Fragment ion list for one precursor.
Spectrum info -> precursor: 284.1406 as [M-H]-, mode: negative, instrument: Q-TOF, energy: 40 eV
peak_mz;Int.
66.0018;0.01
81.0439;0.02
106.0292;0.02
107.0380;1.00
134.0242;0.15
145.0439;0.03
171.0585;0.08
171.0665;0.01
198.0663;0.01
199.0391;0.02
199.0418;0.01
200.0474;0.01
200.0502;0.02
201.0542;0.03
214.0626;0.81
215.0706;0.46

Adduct [M-H]- -> M = 284.1406 + 1.0073 = 285.1479 Da
The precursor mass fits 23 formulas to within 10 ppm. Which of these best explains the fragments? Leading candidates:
C16H19N3O2 +0.5 ppm, 96%
C9H19N9S -1.9 ppm, 92%
C10H25Cl2N5 -2.9 ppm, 88%
C11H20ClN7 +3.5 ppm, 95%
C15H24ClNO2 -5.9 ppm, 91%
Fragment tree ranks C16H19N3O2 first (+0.5 ppm, RDBE 9).
Fragment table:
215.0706 C11H9N3O2-, loss of C5H9
214.0626 C11H8N3O2-, loss of C5H10
171.0585 C10H7N2O-, loss of C6H11NO
134.0242 C7H4NO2-, loss of C9H14N2
107.0380 C6H5NO-, loss of C10H13N2O
These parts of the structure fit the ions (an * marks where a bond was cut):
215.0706 *Oc1ccc(NC(=O)c2cnn(C)c2)cc1
214.0626 *Oc1ccc(NC(=O)c2cnn(C)c2)cc1
134.0242 *Oc1ccc(NC(*)=O)cc1
107.0380 *Nc1ccc(O*)cc1
Compound: Cn1cc(C(=O)Nc2ccc(OC3CCCC3)cc2)cn1; Formula: C16H19N3O2
